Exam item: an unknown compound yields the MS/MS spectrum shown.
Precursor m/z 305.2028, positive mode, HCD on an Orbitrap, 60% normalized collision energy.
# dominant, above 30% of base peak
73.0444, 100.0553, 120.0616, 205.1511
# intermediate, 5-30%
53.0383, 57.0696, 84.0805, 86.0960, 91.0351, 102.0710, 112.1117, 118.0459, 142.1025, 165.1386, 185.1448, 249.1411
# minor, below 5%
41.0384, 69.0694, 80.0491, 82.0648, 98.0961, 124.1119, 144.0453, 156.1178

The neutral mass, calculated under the [M+H]+ assumption, is 305.2028 - 1.0073 = 304.1955 Da.
At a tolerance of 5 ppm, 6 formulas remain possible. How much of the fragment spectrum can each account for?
C18H25FN2O +1.4 ppm, 55%
C15H26F2N2O2 -2.3 ppm, 100%
C8H23F3N8O +2.7 ppm, 13%
C16H30FO2P -4.0 ppm, 42%
C17H30ClFO -4.6 ppm, 22%
Unlike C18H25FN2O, C15H26F2N2O2 can explain m/z 120.0616, namely as C5H8F2N+.
Since C15H26F2N2O2 explains more fragment intensity than any rival, it was chosen (-2.3 ppm, RDBE 3).
Working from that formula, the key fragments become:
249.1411 C11H19F2N2O2+, loss of butene (C4H8)
205.1511 C10H19F2N2+, loss of a Boc group, as isobutene + CO2 (C5H8O2)
120.0616 C5H8F2N+, loss of C10H19NO2
100.0553 C5H7FN+, loss of C10H20FNO2
86.0960 C5H12N+, loss of C10H15F2NO2
73.0444 C4H6F+, loss of C11H21FN2O2
57.0696 C4H9+, loss of C11H18F2N2O2; butyl cation
In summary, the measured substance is CC(C)(C)OC(=O)N1CCC(N2CCCCC2)C(F)(F)C1, of composition C15H26F2N2O2.
